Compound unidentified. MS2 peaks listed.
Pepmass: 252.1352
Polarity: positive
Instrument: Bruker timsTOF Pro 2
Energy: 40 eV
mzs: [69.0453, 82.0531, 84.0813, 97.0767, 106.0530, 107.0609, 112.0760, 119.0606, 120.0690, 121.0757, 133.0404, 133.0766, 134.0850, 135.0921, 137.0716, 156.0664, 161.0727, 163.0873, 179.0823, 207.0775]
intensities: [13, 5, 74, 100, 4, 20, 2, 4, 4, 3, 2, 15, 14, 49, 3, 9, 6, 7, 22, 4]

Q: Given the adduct [M+H]+, what is the neutral mass? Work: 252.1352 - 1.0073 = 251.1279 Da.
With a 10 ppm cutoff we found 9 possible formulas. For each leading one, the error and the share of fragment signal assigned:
C12H17N3O3 +3.7 ppm, 94%
C10H19F2N3S +4.6 ppm, 57%
C10H14FN7 -6.2 ppm, 80%
C7H18ClN7O +7.1 ppm, 63%
Since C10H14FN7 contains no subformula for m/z 179.0823, and C12H17N3O3 yields C9H11N2O2+, the latter is preferred.
The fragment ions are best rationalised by C12H17N3O3 (delta +3.7 ppm, RDBE 6).
Subformula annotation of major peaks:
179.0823 C9H11N2O2+, loss of C3H7NO
156.0664 C7H10NO3+, loss of C5H8N2
135.0921 C8H11N2+, loss of C4H7NO3
134.0850 C8H10N2+, loss of C4H8NO3
133.0766 C8H9N2+, loss of C4H9NO3
107.0609 C6H7N2+, loss of C6H11NO3
97.0767 C5H9N2+, loss of C7H9NO3
84.0813 C5H10N+, loss of C7H8N2O3
69.0453 C3H5N2+, loss of C9H13NO3
These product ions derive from CCN1C(=O)CC(C(=O)O)C1c1nccn1CC, molecular formula C12H17N3O3.
